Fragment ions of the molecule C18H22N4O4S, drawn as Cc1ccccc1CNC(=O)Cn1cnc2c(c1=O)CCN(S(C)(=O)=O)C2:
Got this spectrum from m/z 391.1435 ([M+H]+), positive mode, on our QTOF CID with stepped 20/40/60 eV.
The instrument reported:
strong (>30%): 105.071 162.067 190.062 270.055
medium (5-30%): 77.039 107.061 242.059 391.144
